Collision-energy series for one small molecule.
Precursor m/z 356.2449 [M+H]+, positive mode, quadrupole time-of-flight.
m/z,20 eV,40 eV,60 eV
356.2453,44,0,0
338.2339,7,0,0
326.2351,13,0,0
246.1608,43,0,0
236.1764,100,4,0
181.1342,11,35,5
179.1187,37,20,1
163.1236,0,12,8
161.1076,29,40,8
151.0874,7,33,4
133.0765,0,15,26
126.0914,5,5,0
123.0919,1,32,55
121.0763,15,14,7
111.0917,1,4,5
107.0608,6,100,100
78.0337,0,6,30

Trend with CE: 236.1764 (C13H22N3O+) dominant early, 107.0608 (C6H7N2+) dominant late.
{"fragments": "326.2351 C19H28N5+, 246.1608 C14H20N3O+, 236.1764 C13H22N3O+, 181.1342 C10H17N2O+, 179.1187 C10H15N2O+, 163.1236 C10H15N2+, 161.1076 C10H13N2+, 151.0874 C8H11N2O+", "formula": "C20H29N5O", "smiles": "Cc1nn(C)c(C)c1C1OCCC1NC1CCN(c2ccccn2)CC1"}
